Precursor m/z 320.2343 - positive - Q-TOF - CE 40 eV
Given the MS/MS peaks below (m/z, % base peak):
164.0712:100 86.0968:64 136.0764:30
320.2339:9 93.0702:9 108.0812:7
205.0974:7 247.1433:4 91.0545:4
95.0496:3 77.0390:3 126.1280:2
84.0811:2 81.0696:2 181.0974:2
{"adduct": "[M+H]+", "formula": "C18H29N3O2", "name": "4-{3-[(diethylamino)methyl]pyrrolidine-1-carbonyl}-6-(propan-2-yl)pyridin-2-ol", "smiles": "CCN(CC)CC1CCN(C(=O)c2cc(O)nc(C(C)C)c2)C1"}
